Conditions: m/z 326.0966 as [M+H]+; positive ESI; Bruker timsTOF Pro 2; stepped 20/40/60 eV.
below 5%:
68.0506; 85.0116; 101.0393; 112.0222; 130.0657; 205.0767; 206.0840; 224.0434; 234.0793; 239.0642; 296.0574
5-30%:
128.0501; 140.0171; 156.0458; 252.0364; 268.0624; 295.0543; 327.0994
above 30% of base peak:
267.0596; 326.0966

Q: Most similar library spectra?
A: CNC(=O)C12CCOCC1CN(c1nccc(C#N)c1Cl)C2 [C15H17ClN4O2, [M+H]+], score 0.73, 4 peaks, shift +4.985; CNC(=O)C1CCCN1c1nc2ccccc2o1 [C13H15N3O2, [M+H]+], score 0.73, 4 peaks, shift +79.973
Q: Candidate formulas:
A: C17H15N3O2S (+2.5 ppm), C8H19Cl2F2N5O2 (+2.9 ppm), C22H12FNO (-3.0 ppm), C10H18ClFN5O2P (+6.9 ppm), C8H14F2N7O3P (+9.1 ppm); 66 CHNOPSFCl formulas within 10 ppm
Q: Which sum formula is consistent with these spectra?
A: C17H15N3O2S
Q: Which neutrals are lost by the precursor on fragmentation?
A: CH5N (methylamine) to 295.0543
Q: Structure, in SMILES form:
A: O=c1nc(C=Cc2ccc(C(=O)NC)cc2)[nH]c2scc(C)c12
Q: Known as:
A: N-methyl-4-(2-{5-methyl-4-oxo-1H,4H-thieno[2,3-d]pyrimidin-2-yl}ethenyl)benzamide
